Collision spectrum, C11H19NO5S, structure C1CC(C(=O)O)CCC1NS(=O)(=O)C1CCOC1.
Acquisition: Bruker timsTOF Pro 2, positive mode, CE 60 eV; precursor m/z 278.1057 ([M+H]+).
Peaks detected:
[77.0388,20] [C6H5+]
[79.0550,72] [C6H7+]
[81.0707,100] [C6H9+]
[99.0833,4]
[108.0809,3] [C7H10N+]
